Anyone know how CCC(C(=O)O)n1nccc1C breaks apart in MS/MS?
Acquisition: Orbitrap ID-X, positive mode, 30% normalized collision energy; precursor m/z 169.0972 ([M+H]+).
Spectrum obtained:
strong (>30%): 123.0915
medium (5-30%): 95.0241 95.0602
weak (<5%): 83.0602 113.0347 127.0504 169.0974
